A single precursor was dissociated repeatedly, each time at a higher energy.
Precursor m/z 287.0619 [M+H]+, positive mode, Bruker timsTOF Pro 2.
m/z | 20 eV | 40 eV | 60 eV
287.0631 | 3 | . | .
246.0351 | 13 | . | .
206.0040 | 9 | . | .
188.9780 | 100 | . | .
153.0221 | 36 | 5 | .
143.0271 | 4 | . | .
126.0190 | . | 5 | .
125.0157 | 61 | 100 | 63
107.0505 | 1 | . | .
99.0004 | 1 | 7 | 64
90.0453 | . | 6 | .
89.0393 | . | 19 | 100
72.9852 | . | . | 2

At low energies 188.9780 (C7H6ClO2S+) dominates the spectrum; 89.0393 (C7H5+) does so at high energies.
1. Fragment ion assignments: 246.0351 C10H13ClNO2S+; 188.9780 C7H6ClO2S+; 125.0157 C7H6Cl+; 99.0004 C3H3N2S+; 89.0393 C7H5+
2. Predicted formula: C12H15ClN2O2S
3. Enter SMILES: CCC(CC#N)NS(=O)(=O)c1cc(C)ccc1Cl
